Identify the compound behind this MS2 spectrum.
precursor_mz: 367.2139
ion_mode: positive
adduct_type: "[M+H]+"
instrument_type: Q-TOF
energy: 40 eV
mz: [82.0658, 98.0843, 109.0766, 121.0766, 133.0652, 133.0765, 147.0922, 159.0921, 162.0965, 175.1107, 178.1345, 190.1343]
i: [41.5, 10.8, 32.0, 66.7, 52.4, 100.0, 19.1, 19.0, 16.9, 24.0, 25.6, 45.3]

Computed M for [M+H]+: 367.2139 - 1.0073 = 366.2066
Candidates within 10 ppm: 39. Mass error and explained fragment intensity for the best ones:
C18H27FN4O3 -0.3 ppm, 96%
C21H26N4O2 +2.9 ppm, 96%
C18H30N4O2S -6.3 ppm, 96%
Result: C21H26N4O2 (+2.9 ppm, RDBE 11). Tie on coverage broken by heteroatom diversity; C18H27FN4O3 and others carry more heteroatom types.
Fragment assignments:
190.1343 C11H16N3+, loss of C10H11NO2
178.1345 C10H16N3+, loss of C11H11NO2
159.0921 C10H11N2+, loss of C11H16N2O2
147.0922 C9H11N2+, loss of C12H16N2O2
133.0765 C8H9N2+, loss of C13H18N2O2
133.0652 C9H9O+, loss of C12H18N4O
121.0766 C7H9N2+, loss of C14H18N2O2
109.0766 C6H9N2+, loss of C15H18N2O2
82.0658 C5H8N+, loss of C16H19N3O2
Bond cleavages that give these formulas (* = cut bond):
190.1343 *Cc1cccnc1N1CCN(C)CC1
178.1345 *c1cccnc1N1CCN(C)CC1
133.0652 *C1CCc2cccc(O)c21
109.0766 *NCc1cccnc1*
The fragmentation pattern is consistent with CN1CCN(c2ncccc2CNC(=O)C2CCc3cccc(O)c32)CC1, formula C21H26N4O2.
